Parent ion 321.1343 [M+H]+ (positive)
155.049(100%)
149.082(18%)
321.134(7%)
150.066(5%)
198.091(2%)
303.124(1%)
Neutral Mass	320.1273
Formula	C18H16N4O2
Fragments	155.049 C11H7O+, 150.066 C7H8N3O+, 149.082 C7H9N4+
Groups	amide; benzene ring
Smiles	O=C(NCCNC(=O)c1cnccn1)c1ccc2ccccc2c1
Instrument	Orbitrap ID-X
Collision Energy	NCE 20%
